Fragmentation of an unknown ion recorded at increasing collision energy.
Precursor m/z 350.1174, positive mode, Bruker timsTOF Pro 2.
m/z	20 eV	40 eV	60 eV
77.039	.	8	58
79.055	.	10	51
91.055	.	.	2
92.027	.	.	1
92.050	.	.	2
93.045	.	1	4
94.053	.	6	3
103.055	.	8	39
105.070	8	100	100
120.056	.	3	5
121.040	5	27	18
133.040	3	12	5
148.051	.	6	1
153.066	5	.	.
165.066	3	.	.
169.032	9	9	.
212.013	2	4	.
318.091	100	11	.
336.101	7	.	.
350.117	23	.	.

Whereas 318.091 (C15H16N3O3S+) is the most intense fragment under gentle conditions, 105.070 (C8H9+) prevails under harsh ones.
- How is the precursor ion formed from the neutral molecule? [M+H]+
- Top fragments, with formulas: 318.091 C15H16N3O3S+, 133.040 C7H5N2O+, 121.040 C6H5N2O+, 105.070 C8H9+, 103.055 C8H7+, 77.039 C6H5+
- What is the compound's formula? C16H19N3O4S
- Canonical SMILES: COC(=O)c1cc(C2CN(S(=O)(=O)c3ccc(C)cc3C)C2)n[nH]1
